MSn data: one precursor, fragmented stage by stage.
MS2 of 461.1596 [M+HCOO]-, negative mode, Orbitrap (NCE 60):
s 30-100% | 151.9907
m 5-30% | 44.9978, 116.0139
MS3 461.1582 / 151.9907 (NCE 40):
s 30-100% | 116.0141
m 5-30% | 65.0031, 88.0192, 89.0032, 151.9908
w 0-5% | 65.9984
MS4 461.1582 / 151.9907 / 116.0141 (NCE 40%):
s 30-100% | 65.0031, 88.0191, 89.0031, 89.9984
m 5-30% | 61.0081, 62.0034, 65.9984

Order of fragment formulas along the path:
C22H26ClN4O5-, minus C15H23N3O4 gives C7H3ClNO-, minus ClH gives C7H2NO-
Predicted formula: C21H25ClN4O3
Write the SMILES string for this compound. CC1(C)C(NC(=O)c2cnn(CCO)c2)C(C)(C)C1Oc1ccc(C#N)c(Cl)c1
Name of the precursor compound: Androgen receptor antagonist 1
